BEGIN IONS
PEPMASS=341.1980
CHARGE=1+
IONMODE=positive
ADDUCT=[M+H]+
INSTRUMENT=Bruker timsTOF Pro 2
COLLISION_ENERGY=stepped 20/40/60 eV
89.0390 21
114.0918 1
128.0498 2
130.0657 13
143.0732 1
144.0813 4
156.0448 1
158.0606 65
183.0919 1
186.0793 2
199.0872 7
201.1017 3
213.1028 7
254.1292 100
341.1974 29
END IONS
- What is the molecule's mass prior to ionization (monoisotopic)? 340.1899
- Write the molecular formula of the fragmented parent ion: C19H25N4O2+
- Major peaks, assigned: 254.1292 C15H16N3O+; 213.1028 C13H13N2O+; 199.0872 C12H11N2O+; 158.0606 C10H8NO+; 130.0657 C9H8N+
- Identify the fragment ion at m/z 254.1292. C15H16N3O+
- From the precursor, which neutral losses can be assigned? C4H9NO (morpholine) to 254.1292
- Write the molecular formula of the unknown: C19H24N4O2
- Sum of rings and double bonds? 10
- List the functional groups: amide; tertiary amine; nitrile; benzene ring; indole; morpholine
- Propose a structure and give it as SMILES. Cn1c(C(=O)N(CCC#N)CCN2CCOCC2)cc2ccccc21
